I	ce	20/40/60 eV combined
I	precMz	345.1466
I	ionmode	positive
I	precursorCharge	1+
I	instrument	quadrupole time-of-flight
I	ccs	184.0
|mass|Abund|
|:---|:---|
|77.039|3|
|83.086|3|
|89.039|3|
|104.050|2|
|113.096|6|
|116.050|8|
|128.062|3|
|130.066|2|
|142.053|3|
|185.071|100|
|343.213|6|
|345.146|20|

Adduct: [M+H]+
Formula: C19H16N6O
Fragments: 185.071 C11H9N2O+; 77.039 C6H5+
Diagnostic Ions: 77.039 = phenyl
Rdbe: 15
Name: 3-methyl-1-phenyl-N-(4-phenyl-4H-1,2,4-triazol-3-yl)-1H-pyrazole-4-carboxamide
Smiles: Cc1nn(-c2ccccc2)cc1C(=O)Nc1nncn1-c1ccccc1
